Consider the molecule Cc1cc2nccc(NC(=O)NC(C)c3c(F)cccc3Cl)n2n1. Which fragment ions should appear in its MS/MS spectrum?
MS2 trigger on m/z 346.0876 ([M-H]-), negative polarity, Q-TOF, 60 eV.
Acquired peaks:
# INTENSE, >30%
96.0559, 147.0674 [C7H7N4-]
# MODERATE, 5-30%
104.0373, 106.0403, 145.0521 [C7H5N4-], 172.0622 [C8H6N5-]
# FAINT, <5%
157.0396 [C9H5N2O-]
CCS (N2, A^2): 194.9
